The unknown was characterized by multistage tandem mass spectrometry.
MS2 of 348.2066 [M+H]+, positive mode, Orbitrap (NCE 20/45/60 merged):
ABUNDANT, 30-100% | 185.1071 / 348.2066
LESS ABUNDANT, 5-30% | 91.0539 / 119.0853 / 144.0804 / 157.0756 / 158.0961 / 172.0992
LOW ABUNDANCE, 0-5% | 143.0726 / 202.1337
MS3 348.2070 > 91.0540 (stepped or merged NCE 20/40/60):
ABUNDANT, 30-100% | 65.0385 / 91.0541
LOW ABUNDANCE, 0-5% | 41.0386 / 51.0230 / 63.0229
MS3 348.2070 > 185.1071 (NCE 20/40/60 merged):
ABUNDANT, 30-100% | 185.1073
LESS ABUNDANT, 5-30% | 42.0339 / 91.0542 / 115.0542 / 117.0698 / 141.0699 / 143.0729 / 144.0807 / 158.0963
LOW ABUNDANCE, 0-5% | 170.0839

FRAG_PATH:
C22H26N3O+ -(C15H19N3O)-> C7H7+
C22H26N3O+ -(C10H13NO)-> C12H13N2+
- From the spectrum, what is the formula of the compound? C22H25N3O
- Putative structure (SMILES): CCC(C(=O)NCCc1ccc(-c2ccnn2C)cc1)c1ccccc1
- Common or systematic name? N-{2-[4-(1-methyl-1H-pyrazol-5-yl)phenyl]ethyl}-2-phenylbutanamide
